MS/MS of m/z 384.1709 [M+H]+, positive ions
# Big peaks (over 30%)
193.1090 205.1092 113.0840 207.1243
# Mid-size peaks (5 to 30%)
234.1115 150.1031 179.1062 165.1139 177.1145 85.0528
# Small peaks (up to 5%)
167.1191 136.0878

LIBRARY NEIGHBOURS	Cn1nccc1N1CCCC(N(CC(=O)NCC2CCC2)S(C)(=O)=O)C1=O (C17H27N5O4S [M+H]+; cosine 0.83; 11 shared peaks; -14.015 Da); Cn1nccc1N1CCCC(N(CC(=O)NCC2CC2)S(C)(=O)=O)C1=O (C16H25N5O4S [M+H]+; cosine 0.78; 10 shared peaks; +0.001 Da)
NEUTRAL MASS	383.1627
CANDIDATE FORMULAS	C16H25N5O4S (+2.3 ppm), C15H27ClFN3O5 (+3.4 ppm), C19H27FNO4P (-6.7 ppm); 83 CHNOPSFCl formulas within 10 ppm
FORMULA	C16H25N5O4S
FRAGMENTS	207.1243 C10H15N4O+; 205.1092 C10H13N4O+; 193.1090 C9H13N4O+; 165.1139 C8H13N4+; 150.1031 C8H12N3+
NAME	N-[1-(1-methyl-1H-pyrazol-5-yl)-2-oxopiperidin-3-yl]-N-[2-oxo-2-(pyrrolidin-1-yl)ethyl]methanesulfonamide
SMILES	Cn1nccc1N1CCCC(N(CC(=O)N2CCCC2)S(C)(=O)=O)C1=O
INSTRUMENT	Bruker timsTOF Pro 2
COLLISION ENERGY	40 eV
CCS	186.1
